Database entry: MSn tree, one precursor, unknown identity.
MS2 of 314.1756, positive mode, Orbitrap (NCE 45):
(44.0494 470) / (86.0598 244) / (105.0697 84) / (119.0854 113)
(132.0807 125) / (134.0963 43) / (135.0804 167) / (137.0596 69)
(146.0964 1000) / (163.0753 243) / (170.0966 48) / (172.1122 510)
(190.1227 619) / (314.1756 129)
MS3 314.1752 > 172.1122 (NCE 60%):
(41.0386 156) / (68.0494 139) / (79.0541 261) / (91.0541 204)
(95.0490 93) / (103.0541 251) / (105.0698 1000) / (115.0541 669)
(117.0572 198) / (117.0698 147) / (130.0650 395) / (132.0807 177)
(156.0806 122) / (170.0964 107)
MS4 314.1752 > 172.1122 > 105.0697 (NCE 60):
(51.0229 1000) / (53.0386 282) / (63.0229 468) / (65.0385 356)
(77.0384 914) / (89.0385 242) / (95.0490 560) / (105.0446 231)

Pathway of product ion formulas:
C19H24NO3+ -(C7H10O3)-> C12H14N+ -(C4H5N)-> C8H9+
{"adduct": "[M+H]+", "formula": "C19H23NO3", "smiles": "COc1cccc(OCC(O)CN2CCc3ccccc3C2)c1"}
